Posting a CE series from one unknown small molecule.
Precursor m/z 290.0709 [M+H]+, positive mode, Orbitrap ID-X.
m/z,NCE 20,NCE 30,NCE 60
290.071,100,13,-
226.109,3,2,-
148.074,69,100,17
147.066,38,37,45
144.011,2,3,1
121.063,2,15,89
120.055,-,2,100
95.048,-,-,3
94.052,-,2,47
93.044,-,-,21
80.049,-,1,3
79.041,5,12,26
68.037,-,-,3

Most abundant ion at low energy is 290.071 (C12H12N5O2S+); at high energy it is 120.055 (C6H6N3+).
Fragments	148.074 C7H8N4+, 147.066 C7H7N4+, 120.055 C6H6N3+, 79.041 C5H5N+
Formula	C12H11N5O2S
Smiles	Cc1cnn2cc(NS(=O)(=O)c3cccnc3)cnc12
